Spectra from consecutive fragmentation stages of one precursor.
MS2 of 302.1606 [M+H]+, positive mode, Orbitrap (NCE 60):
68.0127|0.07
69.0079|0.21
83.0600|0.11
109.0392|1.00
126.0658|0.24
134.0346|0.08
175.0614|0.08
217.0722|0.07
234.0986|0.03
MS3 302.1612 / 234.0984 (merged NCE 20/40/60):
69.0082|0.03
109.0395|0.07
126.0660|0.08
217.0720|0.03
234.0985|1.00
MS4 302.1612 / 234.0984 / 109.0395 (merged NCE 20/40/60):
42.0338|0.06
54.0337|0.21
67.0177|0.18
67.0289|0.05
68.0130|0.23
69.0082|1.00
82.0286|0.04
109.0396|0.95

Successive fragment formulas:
C15H20N5O2+, minus C5H8 gives C10H12N5O2+, minus C5H7N3O gives C5H5N2O+
Formula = C15H19N5O2
Smiles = Cc1cc(=O)nc(-n2ncc(C(=O)NC3CCCC3)c2C)[nH]1
